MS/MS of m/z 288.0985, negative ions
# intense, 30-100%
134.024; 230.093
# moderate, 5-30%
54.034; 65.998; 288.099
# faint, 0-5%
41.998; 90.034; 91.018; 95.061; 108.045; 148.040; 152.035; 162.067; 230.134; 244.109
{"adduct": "[M-H]-", "formula": "C14H15N3O4", "precursor_ion": "C14H14N3O4-", "fragments": "244.109 C13H14N3O2-; 230.093 C12H12N3O2-; 134.024 C7H4NO2-; 90.034 C6H4N-; 41.998 CNO-", "smiles": "Cc1cc(C(=O)Nc2cccc(OCC(=O)O)c2)n(C)n1", "instrument": "Orbitrap ID-X", "collision_energy": "NCE 20/30/60 merged"}
